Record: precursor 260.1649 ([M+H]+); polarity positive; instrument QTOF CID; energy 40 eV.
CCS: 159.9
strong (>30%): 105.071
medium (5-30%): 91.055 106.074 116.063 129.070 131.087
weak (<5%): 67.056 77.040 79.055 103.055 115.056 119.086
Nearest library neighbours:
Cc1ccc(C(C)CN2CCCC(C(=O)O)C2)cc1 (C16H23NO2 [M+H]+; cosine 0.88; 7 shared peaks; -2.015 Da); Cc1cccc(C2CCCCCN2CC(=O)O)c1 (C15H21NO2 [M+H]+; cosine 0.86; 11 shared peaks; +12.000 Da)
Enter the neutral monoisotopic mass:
259.1572
Formulas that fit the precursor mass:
C16H21NO2 (+1.5 ppm), C11H22ClN5 (+4.8 ppm), C11H21F4NO (+6.5 ppm), C9H18FN7O (+7.5 ppm); 7 CHNOPSFCl formulas within 10 ppm
Write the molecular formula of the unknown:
C16H21NO2
Substructure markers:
91.055 = benzyl/tropylium; 77.040 = phenyl
Contained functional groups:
amide; alcohol; benzene ring
Which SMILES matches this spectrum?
Cc1ccc(CC(CO)NC(=O)C2CC=CC2)cc1
Name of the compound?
N-[1-hydroxy-3-(4-methylphenyl)propan-2-yl]cyclopent-3-ene-1-carboxamide
